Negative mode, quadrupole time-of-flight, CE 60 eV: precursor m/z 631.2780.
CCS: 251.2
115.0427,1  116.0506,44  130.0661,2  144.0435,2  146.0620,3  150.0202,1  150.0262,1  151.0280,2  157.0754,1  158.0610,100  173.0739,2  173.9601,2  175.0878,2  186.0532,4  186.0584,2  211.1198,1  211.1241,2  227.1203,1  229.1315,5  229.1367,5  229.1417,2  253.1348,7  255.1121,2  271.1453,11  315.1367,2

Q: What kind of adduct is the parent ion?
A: [2M-H]-
Q: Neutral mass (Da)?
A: 316.1423
Q: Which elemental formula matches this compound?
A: C17H20N2O4
Q: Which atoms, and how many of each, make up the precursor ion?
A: C34H39N4O8-
Q: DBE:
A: 9
Q: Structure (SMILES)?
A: CC(=O)N1c2ccccc2CC1C(=O)N(CC(=O)O)CC1CC1
